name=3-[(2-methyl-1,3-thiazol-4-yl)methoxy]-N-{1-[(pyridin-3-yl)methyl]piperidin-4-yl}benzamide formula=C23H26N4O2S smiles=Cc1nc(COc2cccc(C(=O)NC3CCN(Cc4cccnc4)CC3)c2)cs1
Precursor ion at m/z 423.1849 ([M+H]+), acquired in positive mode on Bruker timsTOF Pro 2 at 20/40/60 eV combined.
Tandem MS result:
	82.0658 <19> "C5H8N+"
	92.0500 <11> "C6H6N+"
	94.0658 <16> "C6H8N+"
	112.0222 <21> "C5H6NS+"
	163.0219 <4>
	175.1238 <11> "C11H15N2+"
	176.0537 <6> "C10H10NS+"
	204.0490 <7> "C11H10NOS+"
	205.0800 <6> "C11H13N2S+"
	232.0434 <27> "C12H10NO2S+"
	249.0695 <7> "C12H13N2O2S+"
	423.1867 <100> "C23H27N4O2S+"
CCS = 205.3
